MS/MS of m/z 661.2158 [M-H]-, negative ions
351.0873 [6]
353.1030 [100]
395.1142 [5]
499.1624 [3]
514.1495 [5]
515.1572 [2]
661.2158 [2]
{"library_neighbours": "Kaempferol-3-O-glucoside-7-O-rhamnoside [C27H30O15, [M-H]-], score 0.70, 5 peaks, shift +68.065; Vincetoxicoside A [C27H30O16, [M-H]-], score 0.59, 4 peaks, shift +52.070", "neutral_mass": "662.2211", "formula": "C32H38O15", "precursor_ion": "C32H37O15-", "fragments": "514.1495 C26H26O11-; 353.1030 C20H17O6-; 351.0873 C20H15O6-", "np_class": "Shikimates and Phenylpropanoids > Flavonoids", "groups": "phenol, alcohol, glycoside, benzene ring, prenyl", "name": "Epimedoside A", "smiles": "CC(C)=CCc1c(OC2OC(CO)C(O)C(O)C2O)cc(O)c2c(=O)c(OC3OC(C)C(O)C(O)C3O)c(-c3ccc(O)cc3)oc12", "main_family": "Berberidaceae", "instrument": "Orbitrap ID-X", "collision_energy": "30% (normalized)"}
